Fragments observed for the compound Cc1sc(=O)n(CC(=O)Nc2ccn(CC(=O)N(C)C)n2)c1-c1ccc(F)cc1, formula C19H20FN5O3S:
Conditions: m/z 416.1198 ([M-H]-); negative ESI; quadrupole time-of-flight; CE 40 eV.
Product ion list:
160.056	386
160.060	60
162.072	169
187.067	49
188.052	999
194.044	52	C10H9FNS-
208.024	622	C10H7FNOS-
222.039	259	C11H9FNOS-
250.095	199
251.069	42
271.046	74	C13H8FN4S-
357.107	53
CCS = 202.9
